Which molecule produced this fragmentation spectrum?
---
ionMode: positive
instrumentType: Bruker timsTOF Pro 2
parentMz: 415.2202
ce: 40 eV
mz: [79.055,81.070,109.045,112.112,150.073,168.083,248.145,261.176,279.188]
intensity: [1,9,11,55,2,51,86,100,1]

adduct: [M+H]+
formula: C24H28F2N2O2
name: 2-(3-fluorophenyl)-N-{2-[2-(3-fluorophenyl)-N-methylacetamido]cyclohexyl}-N-methylacetamide
smiles: CN(C(=O)Cc1cccc(F)c1)C1CCCCC1N(C)C(=O)Cc1cccc(F)c1
